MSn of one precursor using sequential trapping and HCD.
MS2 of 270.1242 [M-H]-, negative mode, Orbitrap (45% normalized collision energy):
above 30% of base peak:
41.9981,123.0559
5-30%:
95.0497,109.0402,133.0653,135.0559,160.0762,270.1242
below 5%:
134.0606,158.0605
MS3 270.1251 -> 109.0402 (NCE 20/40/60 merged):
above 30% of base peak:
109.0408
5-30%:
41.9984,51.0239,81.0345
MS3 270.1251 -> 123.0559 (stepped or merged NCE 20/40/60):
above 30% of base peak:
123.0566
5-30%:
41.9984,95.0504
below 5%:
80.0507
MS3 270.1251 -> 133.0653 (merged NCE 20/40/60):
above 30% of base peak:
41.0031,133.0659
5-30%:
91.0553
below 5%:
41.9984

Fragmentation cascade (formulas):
C15H16N3O2- -(C10H11NO)-> C5H5N2O-
C15H16N3O2- -(C9H9NO)-> C6H7N2O-
C15H16N3O2- -(C6H7N3O)-> C9H9O-
What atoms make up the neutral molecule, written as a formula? C15H17N3O2
Write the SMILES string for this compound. Cc1ccc(C(=O)N2CCC(c3cc(O)[nH]n3)C2)cc1
